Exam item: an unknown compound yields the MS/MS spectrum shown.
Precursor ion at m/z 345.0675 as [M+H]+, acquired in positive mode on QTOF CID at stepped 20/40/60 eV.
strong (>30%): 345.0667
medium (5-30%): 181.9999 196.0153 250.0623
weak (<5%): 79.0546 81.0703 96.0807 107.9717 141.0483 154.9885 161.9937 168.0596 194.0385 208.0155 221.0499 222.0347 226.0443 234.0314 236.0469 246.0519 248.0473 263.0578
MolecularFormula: C10H15F3N4O2S2
Suggested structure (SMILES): CS(=O)(=O)NCC1CCCN(c2nc(C(F)(F)F)ns2)C1
